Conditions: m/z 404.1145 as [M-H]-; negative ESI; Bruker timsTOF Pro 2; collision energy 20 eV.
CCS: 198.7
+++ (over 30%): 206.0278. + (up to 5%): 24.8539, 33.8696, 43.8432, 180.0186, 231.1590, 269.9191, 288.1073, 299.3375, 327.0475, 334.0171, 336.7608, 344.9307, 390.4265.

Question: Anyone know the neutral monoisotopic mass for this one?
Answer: 405.1210
Question: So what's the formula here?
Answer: C21H21F2NO3S
Question: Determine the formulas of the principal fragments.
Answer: 206.0278 C10H8NO2S-
Question: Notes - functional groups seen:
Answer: amide, sulfone, benzene ring, aryl fluoride
Question: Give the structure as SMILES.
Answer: O=C(NC1(c2ccc(F)cc2F)CCCC1)C1CCS(=O)(=O)c2ccccc21
Question: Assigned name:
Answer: N-[1-(2,4-difluorophenyl)cyclopentyl]-1,1-dioxo-3,4-dihydro-2H-1lambda6-benzothiopyran-4-carboxamide
